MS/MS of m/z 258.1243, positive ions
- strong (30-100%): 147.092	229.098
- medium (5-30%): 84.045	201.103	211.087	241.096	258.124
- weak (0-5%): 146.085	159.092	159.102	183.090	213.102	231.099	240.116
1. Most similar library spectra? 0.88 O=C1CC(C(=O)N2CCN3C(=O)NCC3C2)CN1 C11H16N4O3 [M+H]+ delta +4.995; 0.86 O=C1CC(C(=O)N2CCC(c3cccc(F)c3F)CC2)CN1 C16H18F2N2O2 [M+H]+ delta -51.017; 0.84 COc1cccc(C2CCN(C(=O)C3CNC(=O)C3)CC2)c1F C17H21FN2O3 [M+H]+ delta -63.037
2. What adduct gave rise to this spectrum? [M+H]+
3. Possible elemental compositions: C8H21Cl2N5 (-1.5 ppm), C14H15N3O2 (+2.3 ppm), C9H16ClN7 (+5.6 ppm), C8H17F2N3O4 (-6.6 ppm), C9H21FNO4P (-8.6 ppm); 16 CHNOPSFCl formulas within 10 ppm
4. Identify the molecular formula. C14H15N3O2
5. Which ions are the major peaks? 241.096 C14H13N2O2+; 229.098 C13H13N2O2+; 211.087 C13H11N2O+; 201.103 C12H13N2O+; 147.092 C9H11N2+
6. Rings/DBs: 9
7. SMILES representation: Cc1cc2cc(NC(=O)C3CNC(=O)C3)ccc2[nH]1
8. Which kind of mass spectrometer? Bruker timsTOF Pro 2
9. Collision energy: 20 eV
10. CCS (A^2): 164.9
